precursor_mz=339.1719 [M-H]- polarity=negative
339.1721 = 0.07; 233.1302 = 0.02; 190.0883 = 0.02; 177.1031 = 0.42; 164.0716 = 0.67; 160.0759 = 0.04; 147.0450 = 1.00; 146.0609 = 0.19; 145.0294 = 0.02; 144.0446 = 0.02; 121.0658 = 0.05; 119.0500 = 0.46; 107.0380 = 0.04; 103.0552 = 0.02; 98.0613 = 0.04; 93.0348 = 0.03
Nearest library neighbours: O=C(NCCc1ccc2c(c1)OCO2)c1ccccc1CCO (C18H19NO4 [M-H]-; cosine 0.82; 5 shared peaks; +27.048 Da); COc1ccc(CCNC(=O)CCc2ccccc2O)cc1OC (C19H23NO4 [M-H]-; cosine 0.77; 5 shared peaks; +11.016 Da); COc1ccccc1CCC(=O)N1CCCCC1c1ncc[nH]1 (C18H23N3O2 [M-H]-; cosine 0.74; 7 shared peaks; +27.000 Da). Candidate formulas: C11H26FN6O3P (+1.1 ppm), C20H24N2O3 (+1.4 ppm), C17H31ClF2S (-3.3 ppm), C14H26F2N2O5 (-5.3 ppm), C12H29ClN6OS (-6.0 ppm); 43 CHNOPSFCl formulas within 10 ppm. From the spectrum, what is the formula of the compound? C20H24N2O3. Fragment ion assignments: 177.1031 C10H13N2O-; 164.0716 C9H10NO2-; 160.0759 C10H10NO-; 147.0450 C9H7O2-; 146.0609 C9H8NO-; 121.0658 C8H9O-; 119.0500 C8H7O-; 107.0380 C6H5NO-. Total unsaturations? 10. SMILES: Oc1ccccc1CCC(=O)NC1CCN(c2ccccc2OC)C1. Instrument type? Bruker timsTOF Pro 2. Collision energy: 40 eV. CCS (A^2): 183.5.
